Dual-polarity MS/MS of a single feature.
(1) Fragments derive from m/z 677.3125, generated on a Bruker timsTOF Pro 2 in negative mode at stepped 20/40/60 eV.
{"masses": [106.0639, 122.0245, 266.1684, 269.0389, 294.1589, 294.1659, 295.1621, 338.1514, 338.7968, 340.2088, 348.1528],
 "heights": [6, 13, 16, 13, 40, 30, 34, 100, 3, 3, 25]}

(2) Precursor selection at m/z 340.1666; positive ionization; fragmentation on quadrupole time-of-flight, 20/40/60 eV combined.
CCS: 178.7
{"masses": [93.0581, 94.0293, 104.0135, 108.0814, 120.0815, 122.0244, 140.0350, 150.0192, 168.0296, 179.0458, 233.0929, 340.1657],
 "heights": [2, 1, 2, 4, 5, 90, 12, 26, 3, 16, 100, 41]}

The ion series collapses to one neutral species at 339.1599 from 677.3125 as [2M-H]-; 339.1593 from 340.1666 as [M+H]+.
formula	C19H21N3O3
fragments	from the [M+H]+ precursor, 233.0929 C12H13N2O3+, 179.0458 C8H7N2O3+, 150.0192 C7H4NO3+, 122.0244 C6H4NO2+, 120.0815 C8H10N+
smiles	CN(c1ccccc1)C1CCN(C(=O)c2ccnc(C(=O)O)c2)CC1
